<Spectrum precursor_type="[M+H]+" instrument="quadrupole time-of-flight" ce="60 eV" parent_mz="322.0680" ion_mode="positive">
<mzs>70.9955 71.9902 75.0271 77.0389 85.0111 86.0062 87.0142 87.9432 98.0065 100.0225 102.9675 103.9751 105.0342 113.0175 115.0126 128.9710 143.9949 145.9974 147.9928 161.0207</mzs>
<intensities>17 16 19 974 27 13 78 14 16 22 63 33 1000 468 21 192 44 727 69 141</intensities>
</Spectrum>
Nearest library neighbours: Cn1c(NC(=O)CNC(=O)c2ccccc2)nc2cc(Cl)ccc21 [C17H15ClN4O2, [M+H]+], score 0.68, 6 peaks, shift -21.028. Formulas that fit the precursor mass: C14H15N3O2S2 (+0.5 ppm), C11H19ClF3NS2 (+2.4 ppm), C7H18ClFN5O2PS (+4.9 ppm), C10H16F4NO2PS (+9.9 ppm); 77 CHNOPSFCl formulas within 10 ppm. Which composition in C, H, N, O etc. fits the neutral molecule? C14H15N3O2S2. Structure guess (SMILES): CSc1sc(NC(=O)CNC(=O)c2ccccc2)nc1C.
